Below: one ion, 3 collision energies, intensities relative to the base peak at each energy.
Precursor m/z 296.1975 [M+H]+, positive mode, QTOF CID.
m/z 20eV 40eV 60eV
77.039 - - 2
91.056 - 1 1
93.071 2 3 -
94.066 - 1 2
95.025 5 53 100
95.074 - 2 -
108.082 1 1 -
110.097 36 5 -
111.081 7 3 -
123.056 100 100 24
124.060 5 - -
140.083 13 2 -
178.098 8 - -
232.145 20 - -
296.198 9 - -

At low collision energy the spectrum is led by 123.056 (C6H7N2O+); at high energy, 95.025 (C4H3N2O+) takes over.
What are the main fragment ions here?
232.145 C13H18N3O+, 140.083 C6H10N3O+, 123.056 C6H7N2O+, 110.097 C7H12N+, 95.025 C4H3N2O+
Based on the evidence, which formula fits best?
C15H25N3O3
Top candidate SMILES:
CCOC1CC(O)(CNC(=O)c2cnn(CC)c2)C1(C)C
Give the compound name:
N-[(3-ethoxy-1-hydroxy-2,2-dimethylcyclobutyl)methyl]-1-ethyl-1H-pyrazole-4-carboxamide
